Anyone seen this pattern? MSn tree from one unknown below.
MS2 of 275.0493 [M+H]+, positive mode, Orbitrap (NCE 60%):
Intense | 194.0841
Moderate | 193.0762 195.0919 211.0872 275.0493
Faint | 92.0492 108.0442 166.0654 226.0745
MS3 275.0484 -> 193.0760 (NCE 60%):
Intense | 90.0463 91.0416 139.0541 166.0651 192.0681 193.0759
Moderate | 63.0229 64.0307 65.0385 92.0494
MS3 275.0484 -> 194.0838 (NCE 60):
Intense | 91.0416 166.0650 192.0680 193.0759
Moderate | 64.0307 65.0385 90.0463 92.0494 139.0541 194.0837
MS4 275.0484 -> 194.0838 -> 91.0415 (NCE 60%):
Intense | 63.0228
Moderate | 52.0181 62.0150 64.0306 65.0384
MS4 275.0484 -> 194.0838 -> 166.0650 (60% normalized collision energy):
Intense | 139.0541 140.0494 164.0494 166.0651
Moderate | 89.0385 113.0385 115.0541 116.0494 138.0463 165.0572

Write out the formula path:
C13H11N2O3S+ -(H2O3S)-> C13H9N2+
C13H11N2O3S+ -(HO3S)-> C13H10N2+ -(CH2N)-> C12H8N+
Elemental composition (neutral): C13H10N2O3S. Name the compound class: Phenylbenzimidazoles. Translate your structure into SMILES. c12cc(S(=O)(=O)O)ccc1nc(-c1ccccc1)[nH]2. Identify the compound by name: Ensulizole.
